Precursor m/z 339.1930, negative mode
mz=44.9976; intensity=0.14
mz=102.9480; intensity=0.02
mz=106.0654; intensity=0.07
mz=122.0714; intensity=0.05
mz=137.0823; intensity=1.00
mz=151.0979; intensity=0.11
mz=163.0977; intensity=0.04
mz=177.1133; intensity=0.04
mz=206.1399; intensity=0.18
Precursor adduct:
[M-H]-
Formula:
C18H24N6O
Deduced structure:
c1ccc(NC(=O)N2CCN(c3cnnc(N(C)C)c3)CC2)cc1C
Which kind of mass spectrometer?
Orbitrap ID-X
Which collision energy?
NCE 60%
